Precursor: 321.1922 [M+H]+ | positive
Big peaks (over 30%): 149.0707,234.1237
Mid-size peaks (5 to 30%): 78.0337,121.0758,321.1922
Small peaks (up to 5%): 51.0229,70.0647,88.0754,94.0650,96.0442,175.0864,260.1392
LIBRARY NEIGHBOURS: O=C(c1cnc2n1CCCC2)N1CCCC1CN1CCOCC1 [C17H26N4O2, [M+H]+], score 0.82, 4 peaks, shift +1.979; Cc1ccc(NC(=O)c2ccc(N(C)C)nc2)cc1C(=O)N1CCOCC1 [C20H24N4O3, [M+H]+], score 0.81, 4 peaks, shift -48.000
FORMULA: C16H24N4O3
FRAGMENTS: 234.1237 C12H16N3O2+, 149.0707 C8H9N2O+, 121.0758 C7H9N2+, 94.0650 C6H8N+, 78.0337 C5H4N+
NEUTRAL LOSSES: C4H9NO (morpholine) to 234.1237
SMILES: O1CCN(C(=O)c2ccc(N3CCN(CCO)CC3)nc2)CC1
NAME: 2-{4-[5-(4-morpholinylcarbonyl)-2-pyridinyl]-1-piperazinyl}ethanol
INSTRUMENT: Orbitrap ID-X, MSn scans merged into one pseudo-MS2
COLLISION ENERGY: merged NCE 20/30/40/60
